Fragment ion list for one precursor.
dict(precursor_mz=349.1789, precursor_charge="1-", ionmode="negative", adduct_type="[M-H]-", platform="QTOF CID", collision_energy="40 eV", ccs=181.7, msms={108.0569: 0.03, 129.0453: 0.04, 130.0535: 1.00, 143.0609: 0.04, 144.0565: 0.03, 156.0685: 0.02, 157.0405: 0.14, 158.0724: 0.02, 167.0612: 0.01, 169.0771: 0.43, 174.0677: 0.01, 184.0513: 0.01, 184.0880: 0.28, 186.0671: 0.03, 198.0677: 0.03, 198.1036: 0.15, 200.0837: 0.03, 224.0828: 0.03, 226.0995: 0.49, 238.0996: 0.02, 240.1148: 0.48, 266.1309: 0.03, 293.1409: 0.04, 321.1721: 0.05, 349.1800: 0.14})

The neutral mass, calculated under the [M-H]- assumption, is 349.1789 + 1.0073 = 350.1862 Da.
Candidates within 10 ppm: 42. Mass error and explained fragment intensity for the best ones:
C16H23FN6O2 -1.4 ppm, 99%
C19H22N6O +1.9 ppm, 100%
C17H27N4O2P -2.8 ppm, 98%
C16H26N6OS -7.7 ppm, 95%
Candidate C19H22N6O preferred (+1.9 ppm, RDBE 12); candidates such as C16H23FN6O2 achieve the same coverage only with more heteroatom kinds.
Fragment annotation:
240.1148 C14H14N3O-, loss of C5H7N3
226.0995 C13H12N3O-, loss of C6H9N3
198.1036 C12H12N3-, loss of C7H9N3O
198.0677 C11H8N3O-, loss of C8H13N3
184.0880 C11H10N3-, loss of C8H11N3O
157.0405 C9H5N2O-, loss of C10H16N4
143.0609 C9H7N2-, loss of C10H14N4O
130.0535 C8H6N2-, loss of C11H15N4O
129.0453 C8H5N2-, loss of C11H16N4O
Bond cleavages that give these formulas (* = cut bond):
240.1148 *CC1CCCN1C(=O)Cc1ccc2[nH]ncc2c1
226.0995 *C1CCCN1C(=O)Cc1ccc2[nH]ncc2c1
198.0677 *CCN(*)C(=O)Cc1ccc2[nH]ncc2c1
157.0405 *C(=O)Cc1ccc2[nH]ncc2c1
Structure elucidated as O=C(Cc1ccc2[nH]ncc2c1)N1CCCC1Cn1cc(C2CC2)nn1; its formula is C19H22N6O.
